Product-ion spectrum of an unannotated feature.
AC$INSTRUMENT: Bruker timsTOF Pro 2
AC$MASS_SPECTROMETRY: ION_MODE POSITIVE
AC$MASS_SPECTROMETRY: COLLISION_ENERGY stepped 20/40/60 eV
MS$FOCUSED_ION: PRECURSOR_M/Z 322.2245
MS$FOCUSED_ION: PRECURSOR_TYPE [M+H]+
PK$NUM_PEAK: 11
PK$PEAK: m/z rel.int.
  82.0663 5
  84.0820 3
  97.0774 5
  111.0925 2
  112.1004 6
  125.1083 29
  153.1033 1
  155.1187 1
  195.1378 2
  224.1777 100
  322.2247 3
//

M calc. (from [M+H]+): 322.2245 - 1.0073 = 321.2172 Da
Considering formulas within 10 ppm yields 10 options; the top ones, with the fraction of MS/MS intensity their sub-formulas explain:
C16H27N5O2 +2.3 ppm, 91%
C11H28ClN9 +5.0 ppm, 24%
C11H25F2N9 -8.9 ppm, 24%
Note: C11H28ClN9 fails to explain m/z 224.1777, but C16H27N5O2 accounts for it as C12H22N3O+.
Chosen: C16H27N5O2. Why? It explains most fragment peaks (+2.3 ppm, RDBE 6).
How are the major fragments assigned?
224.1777 C12H22N3O+, loss of C4H6N2O
125.1083 C7H13N2+, loss of C9H15N3O2
112.1004 C6H12N2+, loss of C10H16N3O2
97.0774 C5H9N2+, loss of C11H19N3O2
82.0663 C5H8N+, loss of C11H20N4O2
Substructures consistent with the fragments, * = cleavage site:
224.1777 *C(C)N1CCN(CC(=O)N2CCCC2)CC1
125.1083 *CN1CCN(C(*)C)CC1
112.1004 *C(C)N1CCN(*)CC1
97.0774 *CN1CCN(*)CC1
All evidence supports C16H27N5O2 with the connectivity CCc1nnc(C(C)N2CCN(CC(=O)N3CCCC3)CC2)o1.
